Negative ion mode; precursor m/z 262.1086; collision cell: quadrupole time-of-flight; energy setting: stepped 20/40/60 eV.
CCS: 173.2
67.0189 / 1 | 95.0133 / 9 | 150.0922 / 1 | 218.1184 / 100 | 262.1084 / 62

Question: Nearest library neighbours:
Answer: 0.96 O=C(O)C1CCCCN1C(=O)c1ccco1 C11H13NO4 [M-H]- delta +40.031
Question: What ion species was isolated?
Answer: [M-H]-
Question: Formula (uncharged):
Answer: C14H17NO4
Question: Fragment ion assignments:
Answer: 218.1184 C13H16NO2-; 95.0133 C5H3O2-
Question: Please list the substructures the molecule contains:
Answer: carboxylic acid, amide, pyrrolidine, furan
Question: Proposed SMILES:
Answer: O=C(O)C1CC2CCCCC2N1C(=O)c1ccco1
